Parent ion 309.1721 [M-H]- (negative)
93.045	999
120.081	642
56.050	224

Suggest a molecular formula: C18H22N4O
Ion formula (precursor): C18H21N4O-
Fragment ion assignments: 93.045 C5H5N2-; 56.050 C3H6N-
Identity: 1-(3,4-dimethylphenyl)-3-methyl-3-[1-(pyridin-2-yl)azetidin-3-yl]urea
Enter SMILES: Cc1ccc(NC(=O)N(C)C2CN(c3ccccn3)C2)cc1C
Instrument: Orbitrap ID-X
Which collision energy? NCE 60%
